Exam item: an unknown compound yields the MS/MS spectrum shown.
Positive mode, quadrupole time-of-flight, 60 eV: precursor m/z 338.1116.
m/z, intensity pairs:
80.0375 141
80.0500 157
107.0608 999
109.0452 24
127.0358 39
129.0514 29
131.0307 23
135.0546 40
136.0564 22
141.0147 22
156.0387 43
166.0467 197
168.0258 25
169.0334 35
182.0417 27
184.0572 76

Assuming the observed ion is [M+H]+, M is 338.1116 - 1.0073 = 337.1043 Da.
Mass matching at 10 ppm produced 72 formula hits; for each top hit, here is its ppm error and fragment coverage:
C9H14F3N9S -0.5 ppm, 100%
C11H12FN9O3 -1.2 ppm, 100%
C16H14F3N3O2 +1.5 ppm, 100%
The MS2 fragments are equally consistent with C16H14F3N3O2 and with C9H14F3N9S; C16H14F3N3O2 is the formula (+1.5 ppm, RDBE 10).
Fragment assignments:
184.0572 C9H8F2NO+, loss of C7H7FN2O
169.0334 C8H5F2NO+, loss of C8H10FN2O
166.0467 C9H6F2N+, loss of C7H9FN2O2
135.0546 C7H7N2O+, loss of C9H8F3NO
127.0358 C7H5F2+, loss of C9H10FN3O2
107.0608 C6H7N2+, loss of C10H8F3NO2
80.0500 C5H6N+, loss of C11H9F3N2O2
Observed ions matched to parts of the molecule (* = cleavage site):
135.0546 *C(=O)C(C)c1cncnc1
107.0608 *C(C)c1cncnc1
Annotation: CC(C(=O)N1CCOc2ccc(C(F)(F)F)cc21)c1cncnc1, C16H14F3N3O2
